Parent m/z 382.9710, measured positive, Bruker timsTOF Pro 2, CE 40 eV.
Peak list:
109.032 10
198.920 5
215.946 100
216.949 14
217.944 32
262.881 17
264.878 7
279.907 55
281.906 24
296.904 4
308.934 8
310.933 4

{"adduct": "[M+H]+", "formula": "C11H12BrFN2O5S", "fragments": "279.907 C7H4BrFNO3S+; 262.881 C7HBrFO3S+; 215.946 C7H4BrFNO+", "smiles": "COC(=O)CCNS(=O)(=O)c1cc(C(N)=O)c(F)cc1Br"}
